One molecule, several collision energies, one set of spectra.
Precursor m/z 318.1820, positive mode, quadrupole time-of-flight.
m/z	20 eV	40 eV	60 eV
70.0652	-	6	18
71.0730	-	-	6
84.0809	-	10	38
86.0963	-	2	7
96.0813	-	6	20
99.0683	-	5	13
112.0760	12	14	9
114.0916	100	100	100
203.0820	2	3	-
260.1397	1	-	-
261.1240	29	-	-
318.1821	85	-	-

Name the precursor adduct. [M+H]+
Q: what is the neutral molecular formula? C17H23N3O3
Translate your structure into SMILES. CC1CN(CC(=O)Nc2cccc(C(=O)NC3CC3)c2)CCO1
